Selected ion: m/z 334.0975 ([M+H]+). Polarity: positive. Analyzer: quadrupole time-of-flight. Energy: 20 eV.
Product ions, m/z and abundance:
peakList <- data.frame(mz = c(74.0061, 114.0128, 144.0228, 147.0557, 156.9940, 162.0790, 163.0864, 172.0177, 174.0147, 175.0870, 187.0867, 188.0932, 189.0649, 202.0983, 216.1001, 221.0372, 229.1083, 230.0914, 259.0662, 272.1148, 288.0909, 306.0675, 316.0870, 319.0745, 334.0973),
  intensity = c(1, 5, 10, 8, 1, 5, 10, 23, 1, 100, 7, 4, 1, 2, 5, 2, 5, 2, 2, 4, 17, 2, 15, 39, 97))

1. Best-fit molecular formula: C14H15N5O3S
2. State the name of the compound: 3-(4-ethoxyphenyl)-5-[(3-methanesulfinyl-4H-1,2,4-triazol-4-yl)methyl]-1,2,4-oxadiazole
3. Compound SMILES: CCOc1ccc(-c2noc(Cn3cnnc3S(C)=O)n2)cc1
